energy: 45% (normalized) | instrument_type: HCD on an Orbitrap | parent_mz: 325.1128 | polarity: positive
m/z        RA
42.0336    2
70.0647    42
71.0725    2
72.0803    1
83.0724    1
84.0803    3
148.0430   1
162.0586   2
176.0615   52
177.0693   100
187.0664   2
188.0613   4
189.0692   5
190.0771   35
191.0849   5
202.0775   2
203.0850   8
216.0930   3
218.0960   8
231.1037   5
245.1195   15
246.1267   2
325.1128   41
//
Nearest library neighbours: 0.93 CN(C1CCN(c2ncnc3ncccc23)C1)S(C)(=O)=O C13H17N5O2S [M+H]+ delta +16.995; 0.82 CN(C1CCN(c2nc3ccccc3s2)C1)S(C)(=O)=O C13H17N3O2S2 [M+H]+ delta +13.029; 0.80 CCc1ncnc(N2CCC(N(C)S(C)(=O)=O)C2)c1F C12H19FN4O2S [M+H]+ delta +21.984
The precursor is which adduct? [M+H]+
Assigned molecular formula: C14H17FN4O2S
Key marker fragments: 70.0647 = pyrrolinium (proline/pyrrolidine immonium)
Compute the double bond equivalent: 8
Output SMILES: CN(C1CCN(c2ncnc3ccc(F)cc23)C1)S(C)(=O)=O
